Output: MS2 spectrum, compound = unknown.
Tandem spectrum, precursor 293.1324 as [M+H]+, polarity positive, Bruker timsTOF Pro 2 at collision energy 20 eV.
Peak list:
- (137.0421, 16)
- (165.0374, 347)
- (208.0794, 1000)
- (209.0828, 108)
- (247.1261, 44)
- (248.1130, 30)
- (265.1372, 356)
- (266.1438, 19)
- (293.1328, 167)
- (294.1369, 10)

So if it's [M+H]+, the molecule itself is 293.1324 - 1.0073 = 292.1251 Da.
Mass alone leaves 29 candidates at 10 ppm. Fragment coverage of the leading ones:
C15H20N2O2S +2.0 ppm, 93%
C10H15F3N6O -2.8 ppm, 74%
C12H18F2N2O4 +5.7 ppm, 91%
C8H17FN8OS +7.2 ppm, 89%
No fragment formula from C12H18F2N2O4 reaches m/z 248.1130, yet C15H20N2O2S explains it as C14H18NOS+.
Most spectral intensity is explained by C15H20N2O2S; it sits at +2.0 ppm with RDBE 7.
Candidate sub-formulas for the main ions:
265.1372 C14H21N2OS+, loss of carbon monoxide (CO)
247.1261 C14H19N2S+, loss of CH2O2
208.0794 C11H14NOS+, loss of C4H7NO
165.0374 C9H9OS+, loss of C6H12N2O
Substructures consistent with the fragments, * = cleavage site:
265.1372 *NCCN(C(=O)c1cc(SC)ccc1C)C(*)CC
208.0794 *CCN(*)C(=O)c1cc(SC)ccc1C
165.0374 *C(=O)c1cc(SC)ccc1C
The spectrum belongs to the C15H20N2O2S compound CCC1C(=O)NCCN1C(=O)c1cc(SC)ccc1C.
